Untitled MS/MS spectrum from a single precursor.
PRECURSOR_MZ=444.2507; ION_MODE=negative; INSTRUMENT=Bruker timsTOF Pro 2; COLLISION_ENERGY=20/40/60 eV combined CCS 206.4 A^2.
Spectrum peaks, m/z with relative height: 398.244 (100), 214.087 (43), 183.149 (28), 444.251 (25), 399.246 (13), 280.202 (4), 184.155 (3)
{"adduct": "[M+HCOO]-", "neutral_mass": "399.2522", "formula": "C23H33N3O3", "smiles": "CCCC(=O)NCC1CCCN(C(=O)C2CCCN2C(=O)Cc2ccccc2)C1"}
